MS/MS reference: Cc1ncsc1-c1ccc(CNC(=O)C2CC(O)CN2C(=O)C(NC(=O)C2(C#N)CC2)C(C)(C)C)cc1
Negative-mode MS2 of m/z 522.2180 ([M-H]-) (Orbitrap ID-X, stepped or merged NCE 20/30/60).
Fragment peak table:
Dominant [>30%]	225.1238 [C11H17N2O3-], 316.1111 [C16H18N3O2S-], 522.2156 [C27H32N5O4S-]
Intermediate [5-30%]	139.0511 [C6H7N2O2-], 156.0664 [C7H10NO3-], 168.0538, 174.0379 [C10H8NS-], 183.0406, 205.0977 [C11H13N2O2-], 259.0900 [C14H15N2OS-]
Minor [<5%]	66.0346 [C4H4N-], 98.0245 [C4H4NO2-]
